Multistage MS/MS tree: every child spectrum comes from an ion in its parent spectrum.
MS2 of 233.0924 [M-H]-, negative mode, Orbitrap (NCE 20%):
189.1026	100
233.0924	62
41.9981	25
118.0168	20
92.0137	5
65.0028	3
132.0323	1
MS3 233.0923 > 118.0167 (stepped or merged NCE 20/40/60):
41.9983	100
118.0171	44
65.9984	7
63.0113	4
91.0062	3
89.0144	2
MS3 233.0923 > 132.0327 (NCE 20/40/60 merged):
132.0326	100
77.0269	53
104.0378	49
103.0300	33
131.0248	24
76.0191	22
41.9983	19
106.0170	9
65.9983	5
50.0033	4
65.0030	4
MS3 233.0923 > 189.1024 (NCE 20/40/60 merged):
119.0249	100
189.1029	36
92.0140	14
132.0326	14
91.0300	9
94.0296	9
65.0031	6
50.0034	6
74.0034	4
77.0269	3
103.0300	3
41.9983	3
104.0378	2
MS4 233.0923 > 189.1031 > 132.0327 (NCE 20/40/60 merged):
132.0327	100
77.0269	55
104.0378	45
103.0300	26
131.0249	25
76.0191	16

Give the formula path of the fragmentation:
C12H13N2O3- -(C6H11O2)-> C6H2N2O-
C12H13N2O3- -(C5H9O2)-> C7H4N2O-
C12H13N2O3- -(CO2)-> C11H13N2O- -(C4H9)-> C7H4N2O-
Question: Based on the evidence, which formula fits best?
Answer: C12H14N2O3
Question: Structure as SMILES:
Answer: CC(C)(C)Cc1noc2ncc(C(=O)O)cc12
Question: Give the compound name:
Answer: 3-(2,2-dimethylpropyl)-[1,2]oxazolo[5,4-b]pyridine-5-carboxylic acid
